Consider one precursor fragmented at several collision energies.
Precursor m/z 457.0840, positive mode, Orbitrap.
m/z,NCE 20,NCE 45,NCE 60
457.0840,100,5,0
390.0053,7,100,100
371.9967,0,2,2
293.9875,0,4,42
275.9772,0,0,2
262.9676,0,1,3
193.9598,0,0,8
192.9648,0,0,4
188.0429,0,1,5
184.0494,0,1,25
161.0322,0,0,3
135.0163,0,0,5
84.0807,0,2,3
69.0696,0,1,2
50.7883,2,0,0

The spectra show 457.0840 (C19H21BrF3N4O+) as the strongest signal at low energy, with 390.0053 (C17H11BrF2N3O+) taking its place at high energy.
So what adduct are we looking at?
[M+H]+
Proposed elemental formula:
C19H20BrF3N4O
Inferred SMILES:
O=C(c1cc2n(n1)C(C(F)(F)F)CC(c1ccc(Br)cc1)N2)N1CCCCC1
